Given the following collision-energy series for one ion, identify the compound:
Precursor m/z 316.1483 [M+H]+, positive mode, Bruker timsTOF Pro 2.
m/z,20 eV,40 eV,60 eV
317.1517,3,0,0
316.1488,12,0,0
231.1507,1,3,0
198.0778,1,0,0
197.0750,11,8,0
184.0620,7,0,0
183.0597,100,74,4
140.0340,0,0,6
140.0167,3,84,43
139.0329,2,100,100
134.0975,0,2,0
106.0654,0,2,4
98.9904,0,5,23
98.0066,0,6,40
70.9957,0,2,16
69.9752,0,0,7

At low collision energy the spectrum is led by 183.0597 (C8H11N2OS+); at high energy, 139.0329 (C6H7N2S+) takes over.
MolecularFormula: C17H21N3OS. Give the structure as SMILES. Cc1nc(C(=O)N2CCN(C)CC2c2ccccc2)c(C)s1.
